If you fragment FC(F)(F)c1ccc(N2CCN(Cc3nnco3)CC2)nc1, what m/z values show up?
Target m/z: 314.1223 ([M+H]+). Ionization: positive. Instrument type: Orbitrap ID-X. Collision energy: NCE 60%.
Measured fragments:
#Ion m/z|I
215.0790|999
189.0633|587
82.0650|178
164.0317|72
187.0477|57
56.0494|55
213.0636|43
244.1057|36
229.0821|28
200.0554|23
